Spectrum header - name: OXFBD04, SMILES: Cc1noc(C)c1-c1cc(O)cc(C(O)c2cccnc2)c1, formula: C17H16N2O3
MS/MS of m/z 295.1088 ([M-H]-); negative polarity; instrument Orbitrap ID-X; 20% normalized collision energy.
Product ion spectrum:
145.053:6% 146.061:3% 187.063:6% 188.071:20% 216.066:3%
235.087:5% 252.089:6% 253.097:5% 277.097:9% 295.107:100%
